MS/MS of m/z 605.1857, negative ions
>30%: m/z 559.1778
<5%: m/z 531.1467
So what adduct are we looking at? [M+HCOO]-
Which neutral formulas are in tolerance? C19H31F3N6O8S (-0.2 ppm), C30H26F2N4O5 (+0.7 ppm), C20H39Cl2N6O4PS (+1.2 ppm), C28H32O12 (-3.4 ppm), C23H37ClF3N2O4PS (+4.1 ppm); 308 CHNOPSFCl formulas within 5 ppm
Neutral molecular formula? C30H26F2N4O5
Structure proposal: CCOc1cn(-c2ccc(F)cc2C)nc1C(=O)Nc1ccc(Oc2ccnc3cc(OC)c(OC)cc23)c(F)c1
MS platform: Orbitrap ID-X
Energy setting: 20% (normalized)
